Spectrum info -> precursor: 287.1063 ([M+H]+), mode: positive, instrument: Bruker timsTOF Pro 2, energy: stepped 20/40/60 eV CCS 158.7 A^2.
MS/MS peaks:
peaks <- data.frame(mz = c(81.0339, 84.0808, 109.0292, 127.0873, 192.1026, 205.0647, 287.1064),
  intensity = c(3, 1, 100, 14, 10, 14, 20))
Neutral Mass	286.0987
Precursor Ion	C12H19N2O4S+
Fragments	205.0647 C7H13N2O3S+; 127.0873 C6H11N2O+; 109.0292 C6H5O2+
Formula	C12H18N2O4S
Rdbe	5
Groups	amide; sulfonamide; piperidine; furan
Smiles	c1cc(C)c(C(=O)N2CCCC(NS(C)(=O)=O)C2)o1
